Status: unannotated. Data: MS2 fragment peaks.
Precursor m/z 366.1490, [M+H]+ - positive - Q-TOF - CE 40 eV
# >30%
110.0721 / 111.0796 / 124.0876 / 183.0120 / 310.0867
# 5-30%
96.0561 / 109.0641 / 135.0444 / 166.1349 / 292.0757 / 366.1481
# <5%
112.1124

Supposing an [M+H]+ ion, M works out to 366.1490 - 1.0073 = 365.1417 Da.
10 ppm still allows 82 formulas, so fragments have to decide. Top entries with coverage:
C10H23N9O2S2 +0.3 ppm, 100%
C18H19N7S -1.5 ppm, 100%
C15H17F2N7O2 +1.5 ppm, 100%
C17H23N3O4S +2.2 ppm, 100%
C18H16FN7O +4.6 ppm, 100%
C17H23N3O4S and C18H19N7S explain the fragments about equally well. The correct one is C17H23N3O4S (+2.2 ppm, RDBE 8).
Interpreting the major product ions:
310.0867 C13H16N3O4S+, loss of butene (C4H8)
183.0120 C8H7O3S+, loss of C9H17N3O
166.1349 C9H16N3+, loss of C8H8O4S
124.0876 C6H10N3+, loss of C11H14O4S
110.0721 C5H8N3+, loss of C12H16O4S
Assign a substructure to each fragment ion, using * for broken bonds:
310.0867 *n1ncc(NS(=O)(=O)c2ccc(C(=O)O)c(C)c2)c1CC
183.0120 *C(=O)c1ccc(S(*)(=O)=O)cc1C
166.1349 *Nc1cnn(CC(C)C)c1CC
124.0876 *Cn1ncc(N*)c1CC
The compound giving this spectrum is 4-{[5-ethyl-1-(2-methylpropyl)-1H-pyrazol-4-yl]sulfamoyl}-2-methylbenzoic acid, C17H23N3O4S, SMILES CCc1c(NS(=O)(=O)c2ccc(C(=O)O)c(C)c2)cnn1CC(C)C.
